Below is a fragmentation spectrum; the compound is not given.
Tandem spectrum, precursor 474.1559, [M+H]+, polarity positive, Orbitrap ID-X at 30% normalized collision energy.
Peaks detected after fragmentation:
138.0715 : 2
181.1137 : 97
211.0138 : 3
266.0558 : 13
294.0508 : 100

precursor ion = C23H23F3N5OS+
fragments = 294.0508 C13H10F2N3OS+; 266.0558 C12H10F2N3S+; 181.1137 C10H14FN2+
formula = C23H22F3N5OS
rdbe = 14
groups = tertiary amine, aniline nitrogen, benzene ring, piperazine, thiazole, aryl fluoride
smiles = CCc1nc2sc(C(c3ccc(F)c(F)c3)N3CCN(c4ccc(F)cc4)CC3)c(O)n2n1
